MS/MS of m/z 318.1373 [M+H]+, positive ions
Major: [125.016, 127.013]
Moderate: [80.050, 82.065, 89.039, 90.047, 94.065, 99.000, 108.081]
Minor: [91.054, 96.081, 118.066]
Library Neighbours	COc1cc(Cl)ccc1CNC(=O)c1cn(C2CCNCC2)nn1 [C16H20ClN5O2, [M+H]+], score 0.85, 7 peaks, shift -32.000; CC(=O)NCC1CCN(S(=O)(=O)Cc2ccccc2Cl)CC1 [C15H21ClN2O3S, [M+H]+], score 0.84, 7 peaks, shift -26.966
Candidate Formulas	C17H20ClN3O (+1.7 ppm), C10H22F2N3O4P (-5.0 ppm), C20H16FN3 (-8.8 ppm); 42 CHNOPSFCl formulas within 10 ppm
Formula	C17H20ClN3O
Fragments	125.016 C7H6Cl+, 108.081 C7H10N+, 94.065 C6H8N+, 91.054 C7H7+, 90.047 C7H6+, 89.039 C7H5+, 82.065 C5H8N+, 80.050 C5H6N+
Smiles	n1oc(C2CCN(C3CC3)CC2)nc1Cc1ccc(Cl)cc1
Name	4-{3-[(4-chlorophenyl)methyl]-1,2,4-oxadiazol-5-yl}-1-cyclopropylpiperidine
Instrument	Bruker timsTOF Pro 2
Collision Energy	60 eV
Ccs	170.0
